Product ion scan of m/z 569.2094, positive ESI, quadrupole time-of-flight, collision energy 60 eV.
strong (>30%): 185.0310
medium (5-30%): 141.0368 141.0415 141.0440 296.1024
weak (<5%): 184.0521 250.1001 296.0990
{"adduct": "[2M+Na]+", "neutral_mass": "273.1113", "formula": "C14H15N3O3", "fragments": "184.0521 C10H6N3O+", "smiles": "O=C(NC1(C(=O)O)CCCC1)c1cn2ccccc2n1"}
